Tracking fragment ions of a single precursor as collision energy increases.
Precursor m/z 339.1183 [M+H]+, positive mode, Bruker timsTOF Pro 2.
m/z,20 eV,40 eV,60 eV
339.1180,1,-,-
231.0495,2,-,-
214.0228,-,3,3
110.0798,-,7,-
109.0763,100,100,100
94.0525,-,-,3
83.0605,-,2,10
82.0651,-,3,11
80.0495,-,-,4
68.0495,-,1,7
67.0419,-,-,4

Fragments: 109.0763 C6H9N2+
Formula: C14H13F3N6O
Smiles: CC(NC(=O)c1cc2nccc(C(F)(F)F)n2n1)c1ccn(C)n1
Name: N-[1-(1-methyl-1H-pyrazol-3-yl)ethyl]-7-(trifluoromethyl)pyrazolo[1,5-a]pyrimidine-2-carboxamide
